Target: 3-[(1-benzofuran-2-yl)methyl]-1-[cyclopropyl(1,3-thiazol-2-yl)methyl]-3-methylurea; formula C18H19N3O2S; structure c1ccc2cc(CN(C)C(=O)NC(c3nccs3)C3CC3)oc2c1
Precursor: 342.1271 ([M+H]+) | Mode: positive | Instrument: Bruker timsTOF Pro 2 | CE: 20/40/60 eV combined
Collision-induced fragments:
m/z 131.050   1.00 "C9H7O+", 138.038   0.58 "C7H8NS+", 123.014   0.18 "C6H5NS+", 136.022   0.17 "C7H6NS+", 181.043   0.13 "C8H9N2OS+", 162.092   0.08 "C10H12NO+", 103.054   0.06 "C8H7+", 77.039   0.05 "C6H5+", 98.006   0.04 "C4H4NS+", 140.034   0.03, 167.026   0.03 "C7H7N2OS+"
Collision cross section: 178.8
